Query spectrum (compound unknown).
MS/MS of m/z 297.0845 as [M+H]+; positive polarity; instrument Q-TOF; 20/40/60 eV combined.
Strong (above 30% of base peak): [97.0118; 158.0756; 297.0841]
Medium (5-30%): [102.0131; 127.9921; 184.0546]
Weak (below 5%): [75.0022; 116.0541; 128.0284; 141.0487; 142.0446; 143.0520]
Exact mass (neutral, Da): 296.0766. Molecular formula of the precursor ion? C12H17N4OS2+. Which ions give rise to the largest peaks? 184.0546 C7H10N3OS+; 158.0756 C6H12N3S+; 127.9921 C3H2N3OS+; 102.0131 C2H4N3S+; 97.0118 C5H5S+. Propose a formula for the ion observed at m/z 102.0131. C2H4N3S+. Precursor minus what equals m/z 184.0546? C5H7NS. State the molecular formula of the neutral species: C12H16N4OS2. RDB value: 7. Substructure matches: urea, thiophene. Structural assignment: CC(C)(C)c1nnc(NC(=O)NCc2cccs2)s1. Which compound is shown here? 3-(5-tert-butyl-1,3,4-thiadiazol-2-yl)-1-[(thiophen-2-yl)methyl]urea.
